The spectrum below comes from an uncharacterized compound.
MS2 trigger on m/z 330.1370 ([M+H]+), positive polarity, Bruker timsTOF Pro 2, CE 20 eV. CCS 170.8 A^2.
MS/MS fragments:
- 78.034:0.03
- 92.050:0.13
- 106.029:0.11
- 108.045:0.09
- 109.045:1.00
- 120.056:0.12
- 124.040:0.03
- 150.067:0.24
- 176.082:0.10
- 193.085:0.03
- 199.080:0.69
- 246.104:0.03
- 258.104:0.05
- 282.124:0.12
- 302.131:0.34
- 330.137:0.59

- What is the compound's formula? C16H16FN5O2
- Identify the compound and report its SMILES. c1(F)ccccc1COCC(O)Cn1nnnc1-c1ccccn1
- Any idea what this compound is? 1-[(2-fluorophenyl)methoxy]-3-[5-(pyridin-2-yl)-1H-1,2,3,4-tetrazol-1-yl]propan-2-ol
